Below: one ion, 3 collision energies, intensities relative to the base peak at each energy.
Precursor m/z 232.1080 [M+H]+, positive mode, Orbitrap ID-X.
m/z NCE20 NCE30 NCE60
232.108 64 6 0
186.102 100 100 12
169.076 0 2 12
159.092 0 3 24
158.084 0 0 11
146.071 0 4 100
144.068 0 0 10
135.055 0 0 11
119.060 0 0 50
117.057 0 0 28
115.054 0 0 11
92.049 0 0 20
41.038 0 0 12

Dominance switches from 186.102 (C11H12N3+) to 146.071 (C8H8N3+) across the collision energy range.
Fragments	186.102 C11H12N3+; 169.076 C11H9N2+; 158.084 C10H10N2+; 146.071 C8H8N3+; 41.038 C3H5+
Formula	C12H13N3O2
Smiles	Cc1cnc2c(c1)c(C1CC1)nn2CC(=O)O
